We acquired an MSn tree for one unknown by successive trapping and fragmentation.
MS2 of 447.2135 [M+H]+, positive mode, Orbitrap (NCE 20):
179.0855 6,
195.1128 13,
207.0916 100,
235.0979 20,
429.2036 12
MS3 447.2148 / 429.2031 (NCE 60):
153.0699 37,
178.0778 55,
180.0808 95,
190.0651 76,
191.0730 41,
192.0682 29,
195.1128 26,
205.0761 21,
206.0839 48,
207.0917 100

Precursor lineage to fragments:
C24H27N6O3+, minus H2O gives C24H25N6O2+
Which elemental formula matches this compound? C24H26N6O3
Give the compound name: Olmesartan
Structure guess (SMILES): CCCc1nc(C(C)(C)O)c(C(=O)O)n1Cc1ccc(-c2ccccc2-c2nn[nH]n2)cc1
